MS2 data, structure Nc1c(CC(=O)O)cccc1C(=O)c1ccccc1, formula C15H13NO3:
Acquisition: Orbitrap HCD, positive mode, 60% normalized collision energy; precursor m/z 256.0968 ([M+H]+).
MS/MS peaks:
Peak m/z  rel_int [%]
132.0443  100
195.0678  76
210.0913  71
150.0549  65
104.0494  65
95.0491  43
167.0729  39
105.0335  32
165.0699  28
209.0836  21
182.0965  12
180.0809  9
77.0385  8
155.0855  7
144.0569  5
208.0757  5
181.0886  5
192.0808  5
183.0805  5
160.0393  5
